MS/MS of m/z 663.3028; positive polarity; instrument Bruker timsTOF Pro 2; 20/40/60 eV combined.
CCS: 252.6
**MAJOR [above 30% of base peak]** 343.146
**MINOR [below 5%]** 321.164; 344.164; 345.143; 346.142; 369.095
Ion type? [2M+Na]+. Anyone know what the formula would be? C17H24N2O2S. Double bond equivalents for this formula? 7.
